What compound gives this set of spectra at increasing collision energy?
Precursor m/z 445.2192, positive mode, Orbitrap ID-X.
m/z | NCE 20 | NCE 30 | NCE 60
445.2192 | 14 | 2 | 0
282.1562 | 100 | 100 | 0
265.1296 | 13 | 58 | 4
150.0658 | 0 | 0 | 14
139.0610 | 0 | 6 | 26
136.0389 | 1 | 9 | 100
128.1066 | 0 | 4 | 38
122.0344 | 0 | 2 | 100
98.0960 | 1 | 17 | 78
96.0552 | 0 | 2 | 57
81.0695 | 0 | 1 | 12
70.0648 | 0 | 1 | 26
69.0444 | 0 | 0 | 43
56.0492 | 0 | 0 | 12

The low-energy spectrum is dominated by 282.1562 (C12H20N5O3+), the high-energy spectrum by 122.0344 (C5H4N3O+).
adduct: [M+H]+
fragments: 282.1562 C12H20N5O3+; 265.1296 C12H17N4O3+; 150.0658 C7H8N3O+; 139.0610 C5H7N4O+; 136.0389 C7H6NO2+; 128.1066 C7H14NO+; 122.0344 C5H4N3O+; 98.0960 C6H12N+
formula: C21H28N6O5
smiles: CCC(NC(=O)Nc1cnn(CC(=O)N2CC(C)OC(C)C2)c1)c1cccc([N+](=O)[O-])c1
